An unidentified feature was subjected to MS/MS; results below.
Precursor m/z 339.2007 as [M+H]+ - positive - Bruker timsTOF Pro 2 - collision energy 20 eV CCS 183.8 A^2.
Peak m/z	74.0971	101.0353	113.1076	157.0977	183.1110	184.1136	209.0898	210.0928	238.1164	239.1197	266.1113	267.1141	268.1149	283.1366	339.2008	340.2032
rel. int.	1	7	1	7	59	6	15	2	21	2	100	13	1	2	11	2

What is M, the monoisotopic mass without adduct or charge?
338.1930
Identify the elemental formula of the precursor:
C14H26F3N4O2+
Note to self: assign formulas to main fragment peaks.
266.1113 C10H15F3N3O2+, 238.1164 C9H15F3N3O+, 209.0898 C8H12F3N2O+, 183.1110 C7H14F3N2+, 157.0977 C7H13N2O2+
Propose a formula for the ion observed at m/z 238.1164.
C9H15F3N3O+
Assign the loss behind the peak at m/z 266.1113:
C4H11N
Neutral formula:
C14H25F3N4O2
In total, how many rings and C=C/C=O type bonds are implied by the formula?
3
Can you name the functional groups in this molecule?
amide, tertiary amine, urea, piperazine, trifluoromethyl
Assigned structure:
CC1CN(C(=O)NCC(=O)NC(C)(C)C)CCN1CC(F)(F)F
